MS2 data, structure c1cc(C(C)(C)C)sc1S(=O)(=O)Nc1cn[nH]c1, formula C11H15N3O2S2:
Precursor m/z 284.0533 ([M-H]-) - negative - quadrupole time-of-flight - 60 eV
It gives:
139.0589 999 C8H11S-
124.0349 20 C7H8S-
123.0272 105 C7H7S-
113.0428 25
82.9959 26 C4H3S-
81.9882 69 C4H2S-
80.9794 23 C4HS-
63.9621 33 O2S-
